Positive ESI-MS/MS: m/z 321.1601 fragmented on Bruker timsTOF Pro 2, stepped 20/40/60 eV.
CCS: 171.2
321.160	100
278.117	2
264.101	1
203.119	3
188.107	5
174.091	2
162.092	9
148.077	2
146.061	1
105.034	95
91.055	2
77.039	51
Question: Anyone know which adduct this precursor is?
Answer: [M+H-CH3OH]+
Question: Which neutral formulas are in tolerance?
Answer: C21H24N2O3 (+1.0 ppm), C9H24F4N8S (+2.7 ppm), C16H24F4N2O2 (+4.7 ppm), C15H29ClN2O5 (+7.2 ppm), C16H30F2N2S2 (-8.0 ppm); 48 CHNOPSFCl formulas within 10 ppm
Question: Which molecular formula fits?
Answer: C21H24N2O3
Question: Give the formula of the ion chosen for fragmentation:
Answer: C20H21N2O2+
Question: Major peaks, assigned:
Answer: 162.092 C10H12NO+; 105.034 C7H5O+; 77.039 C6H5+
Question: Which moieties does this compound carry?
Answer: amide, methoxy, benzene ring
Question: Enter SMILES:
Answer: COC(C(=O)N1CCCN(C(=O)c2ccccc2)CC1)c1ccccc1
